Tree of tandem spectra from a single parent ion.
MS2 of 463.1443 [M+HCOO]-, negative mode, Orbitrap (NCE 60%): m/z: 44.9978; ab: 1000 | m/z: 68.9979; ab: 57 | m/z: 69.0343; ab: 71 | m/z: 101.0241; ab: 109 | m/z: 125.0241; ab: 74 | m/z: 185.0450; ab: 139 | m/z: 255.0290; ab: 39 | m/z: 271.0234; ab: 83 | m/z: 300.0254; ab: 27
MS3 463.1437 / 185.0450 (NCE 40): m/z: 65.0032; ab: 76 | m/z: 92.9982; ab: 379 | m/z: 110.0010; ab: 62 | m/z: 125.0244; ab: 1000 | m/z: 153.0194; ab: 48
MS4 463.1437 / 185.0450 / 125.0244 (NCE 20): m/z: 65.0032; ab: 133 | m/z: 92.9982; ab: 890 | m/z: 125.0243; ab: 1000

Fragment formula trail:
C19H27O13-, minus C11H18O8 gives C8H9O5-, minus C2H4O2 gives C6H5O3-
{"formula": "C18H26O11", "class": "Lipids and lipid-like molecules > Prenol lipids > Terpene glycosides", "smiles": "CC=C1C(OC2OC(CO)C(O)C(O)C2O)OC=C(C(=O)OC)C1CC(=O)OC", "name": "oleoside dimethyl ester"}
